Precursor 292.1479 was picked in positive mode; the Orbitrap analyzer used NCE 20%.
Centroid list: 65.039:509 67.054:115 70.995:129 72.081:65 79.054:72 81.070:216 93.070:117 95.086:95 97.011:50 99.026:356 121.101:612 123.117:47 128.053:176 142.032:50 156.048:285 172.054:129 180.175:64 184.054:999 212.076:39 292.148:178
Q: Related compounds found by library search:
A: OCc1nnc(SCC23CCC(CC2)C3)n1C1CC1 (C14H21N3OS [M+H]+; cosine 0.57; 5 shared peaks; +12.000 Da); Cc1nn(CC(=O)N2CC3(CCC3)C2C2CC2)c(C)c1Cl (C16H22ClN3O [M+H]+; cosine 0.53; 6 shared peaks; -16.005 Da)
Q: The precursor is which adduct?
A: [M+H]+
Q: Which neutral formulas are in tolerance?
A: C15H21N3OS (+0.3 ppm), C14H23ClFNO2 (+1.7 ppm), C13H23FNO3P (+2.3 ppm); 8 CHNOPSFCl formulas within 5 ppm
Q: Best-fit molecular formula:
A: C15H21N3OS
Q: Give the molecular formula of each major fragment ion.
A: 184.054 C7H10N3OS+, 121.101 C9H13+, 95.086 C7H11+, 93.070 C7H9+, 81.070 C6H9+, 79.054 C6H7+, 67.054 C5H7+, 65.039 C5H5+
Q: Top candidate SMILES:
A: C(CC1CC2CCC1C2)N(C(=O)c1csnn1)C1CC1
